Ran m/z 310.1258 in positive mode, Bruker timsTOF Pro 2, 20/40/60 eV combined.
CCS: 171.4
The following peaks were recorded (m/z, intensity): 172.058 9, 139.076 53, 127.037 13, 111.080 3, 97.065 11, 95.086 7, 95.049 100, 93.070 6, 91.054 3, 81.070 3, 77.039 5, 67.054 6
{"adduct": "[M+H-H2O]+", "formula": "C16H19F2NO4", "smiles": "O=C(Cc1ccc(F)cc1F)NCC(C(=O)O)C1CCOCC1"}
